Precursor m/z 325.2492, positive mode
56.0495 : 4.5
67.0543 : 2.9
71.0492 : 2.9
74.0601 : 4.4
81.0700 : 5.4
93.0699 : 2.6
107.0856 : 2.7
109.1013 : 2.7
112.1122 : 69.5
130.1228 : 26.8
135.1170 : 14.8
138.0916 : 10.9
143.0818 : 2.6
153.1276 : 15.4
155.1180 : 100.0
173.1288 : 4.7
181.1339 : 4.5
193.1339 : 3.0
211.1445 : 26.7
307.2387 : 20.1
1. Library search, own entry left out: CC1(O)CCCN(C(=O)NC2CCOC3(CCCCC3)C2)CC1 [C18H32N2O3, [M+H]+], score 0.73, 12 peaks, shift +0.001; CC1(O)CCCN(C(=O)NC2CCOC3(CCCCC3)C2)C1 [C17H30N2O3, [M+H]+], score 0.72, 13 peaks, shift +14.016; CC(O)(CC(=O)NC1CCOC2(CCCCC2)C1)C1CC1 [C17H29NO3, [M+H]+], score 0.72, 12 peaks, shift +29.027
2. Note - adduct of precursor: [M+H]+
3. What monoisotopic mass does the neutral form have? 324.2413
4. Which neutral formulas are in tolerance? C11H32N8OS (-0.2 ppm), C18H32N2O3 (+1.9 ppm), C13H33ClN6O (+4.6 ppm); 5 CHNOPSFCl formulas within 5 ppm
5. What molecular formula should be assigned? C18H32N2O3
6. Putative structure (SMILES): CN(CC1(O)CCCC1)C(=O)NC1CCOC2(CCCCC2)C1
7. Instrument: Orbitrap ID-X
8. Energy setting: 30% (normalized)
